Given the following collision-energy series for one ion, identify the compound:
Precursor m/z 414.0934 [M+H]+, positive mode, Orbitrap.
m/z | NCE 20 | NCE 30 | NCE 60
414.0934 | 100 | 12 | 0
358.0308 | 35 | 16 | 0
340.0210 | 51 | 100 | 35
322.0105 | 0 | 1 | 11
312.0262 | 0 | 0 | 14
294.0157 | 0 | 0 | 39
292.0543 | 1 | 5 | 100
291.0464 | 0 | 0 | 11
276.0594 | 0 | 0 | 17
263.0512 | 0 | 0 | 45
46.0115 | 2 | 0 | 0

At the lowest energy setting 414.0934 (C20H20N3O3S2+) is the base peak; at the highest, 292.0543 (C16H10N3OS+) is.
Elemental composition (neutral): C20H19N3O3S2. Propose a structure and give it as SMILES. CC(C)(C)S(=O)(=O)c1cc2c(Nc3ccc4scnc4c3)ccnc2cc1O. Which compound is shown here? 4-(benzo[d]thiazol-5-ylamino)-6-(tert-butylsulfonyl)quinolin-7-ol.
